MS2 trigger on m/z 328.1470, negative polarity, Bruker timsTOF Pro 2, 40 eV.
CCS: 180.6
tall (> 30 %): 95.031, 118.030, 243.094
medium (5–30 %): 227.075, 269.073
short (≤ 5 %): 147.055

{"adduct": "[M-H]-", "formula": "C18H20FN3O2", "smiles": "CC(C)NC(=O)NCc1cccc(NC(=O)c2ccc(F)cc2)c1"}
